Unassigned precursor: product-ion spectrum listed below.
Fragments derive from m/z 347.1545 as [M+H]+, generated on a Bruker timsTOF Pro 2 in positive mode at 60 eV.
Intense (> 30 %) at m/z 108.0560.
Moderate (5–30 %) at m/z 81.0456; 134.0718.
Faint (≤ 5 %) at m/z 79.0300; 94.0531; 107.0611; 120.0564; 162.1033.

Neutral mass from [M+H]+: 347.1545 - 1.0073 = 346.1472 Da.
69 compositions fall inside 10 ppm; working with C17H22N4O2S (+2.5 ppm; RDBE 9).
Main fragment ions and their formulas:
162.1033 C9H12N3+, loss of C8H11NO2S
134.0718 C7H8N3+, loss of C10H15NO2S
108.0560 C5H6N3+, loss of C12H17NO2S
107.0611 C6H7N2+, loss of C11H16N2O2S
81.0456 C4H5N2+, loss of C13H18N2O2S
Candidate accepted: S(=O)(=O)(CC)c1ccccc1NC1CCN(c2cccnn2)CC1, C17H22N4O2S.
